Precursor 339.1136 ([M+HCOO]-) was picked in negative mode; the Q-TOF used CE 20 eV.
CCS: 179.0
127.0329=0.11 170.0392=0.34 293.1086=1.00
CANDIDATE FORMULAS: C13H18N4O2S (+1.2 ppm), C10H19FN4O3S (-2.7 ppm), C10H16F2N4O4 (+4.9 ppm), C9H18N4O7 (-7.3 ppm); 31 CHNOPSFCl formulas within 10 ppm
FORMULA: C13H18N4O2S
GROUPS: urea, thiazole
SMILES: N(Cc1scnc1C)C(=O)NC(C)c1c(C)noc1C
NAME: 1-[1-(3,5-dimethyl-1,2-oxazol-4-yl)ethyl]-3-[(4-methyl-1,3-thiazol-5-yl)methyl]urea
